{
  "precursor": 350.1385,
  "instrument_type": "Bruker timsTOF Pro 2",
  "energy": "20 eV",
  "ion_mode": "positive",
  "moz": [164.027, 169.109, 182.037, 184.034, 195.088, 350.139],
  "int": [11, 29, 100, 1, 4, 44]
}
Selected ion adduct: [M+H]+. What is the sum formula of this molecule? C16H20ClN5O2. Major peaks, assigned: 195.088 C8H11N4O2+, 182.037 C9H9ClNO+, 169.109 C7H13N4O+, 164.027 C9H7ClN+. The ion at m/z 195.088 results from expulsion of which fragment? C8H10ClN. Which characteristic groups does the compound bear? amide, aniline nitrogen, benzene ring, morpholine, aryl chloride. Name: 4-chloro-N-ethyl-2-[2-(3-methyl-1H-1,2,4-triazol-5-yl)morpholine-4-carbonyl]aniline. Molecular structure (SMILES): CCNc1ccc(Cl)cc1C(=O)N1CCOC(c2nc(C)n[nH]2)C1.
